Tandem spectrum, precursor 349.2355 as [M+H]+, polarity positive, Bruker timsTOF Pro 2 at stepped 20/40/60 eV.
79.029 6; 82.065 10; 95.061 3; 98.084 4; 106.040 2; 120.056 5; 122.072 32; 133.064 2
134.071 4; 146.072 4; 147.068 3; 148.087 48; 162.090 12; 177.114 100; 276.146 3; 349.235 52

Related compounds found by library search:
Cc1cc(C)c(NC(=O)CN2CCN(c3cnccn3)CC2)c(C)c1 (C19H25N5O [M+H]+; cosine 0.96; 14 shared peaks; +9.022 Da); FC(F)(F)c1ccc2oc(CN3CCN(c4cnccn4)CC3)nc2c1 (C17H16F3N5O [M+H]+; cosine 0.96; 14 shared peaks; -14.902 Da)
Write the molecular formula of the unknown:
C17H28N6O2
Assigned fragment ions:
177.114 C9H13N4+; 148.087 C8H10N3+; 146.072 C8H8N3+; 134.071 C7H8N3+; 122.072 C6H8N3+; 120.056 C6H6N3+; 82.065 C5H8N+; 79.029 C4H3N2+
Neutral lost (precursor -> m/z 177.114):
C8H16N2O2
Detected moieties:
amide; tertiary amine; piperazine
Compound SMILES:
CN(CC(=O)NC(C)(C)C)C(=O)CN1CCN(c2cnccn2)CC1
